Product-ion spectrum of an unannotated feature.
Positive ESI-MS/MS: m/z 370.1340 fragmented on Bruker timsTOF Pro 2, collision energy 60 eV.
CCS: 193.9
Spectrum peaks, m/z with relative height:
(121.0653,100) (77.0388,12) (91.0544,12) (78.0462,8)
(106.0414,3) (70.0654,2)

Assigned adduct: [M+H]+. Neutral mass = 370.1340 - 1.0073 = 369.1267 Da.
Accurate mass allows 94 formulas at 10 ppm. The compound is C18H19N5O2S (+2.1 ppm, 12 rings plus double bonds).
Top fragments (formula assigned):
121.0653 C8H9O+, loss of C10H11N5OS; methoxybenzyl
91.0544 C7H7+, loss of C11H13N5O2S; benzyl/tropylium
78.0462 C6H6+, loss of C12H14N5O2S
77.0388 C6H5+, loss of C12H15N5O2S; phenyl
The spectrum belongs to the C18H19N5O2S compound COc1ccc(CN(C(=O)Cn2nnc(-c3cccs3)n2)C2CC2)cc1.
